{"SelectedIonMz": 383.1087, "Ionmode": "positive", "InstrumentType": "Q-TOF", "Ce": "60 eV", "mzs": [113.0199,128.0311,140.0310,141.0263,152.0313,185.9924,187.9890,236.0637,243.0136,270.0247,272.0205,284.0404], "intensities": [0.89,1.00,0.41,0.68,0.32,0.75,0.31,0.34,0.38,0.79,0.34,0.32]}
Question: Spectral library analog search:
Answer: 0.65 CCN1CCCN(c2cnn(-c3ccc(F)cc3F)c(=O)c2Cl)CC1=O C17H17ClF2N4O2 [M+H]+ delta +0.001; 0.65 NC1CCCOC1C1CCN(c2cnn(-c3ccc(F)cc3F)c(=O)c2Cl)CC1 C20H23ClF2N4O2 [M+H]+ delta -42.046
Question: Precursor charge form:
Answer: [M+H]+
Question: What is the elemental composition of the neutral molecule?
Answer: C17H17ClF2N4O2
Question: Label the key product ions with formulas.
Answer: 270.0247 C11H7ClF2N3O+, 243.0136 C10H6ClF2N2O+, 113.0199 C6H3F2+
Question: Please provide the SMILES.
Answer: CC(C)N1CCN(c2cnn(-c3ccc(F)cc3F)c(=O)c2Cl)CC1=O
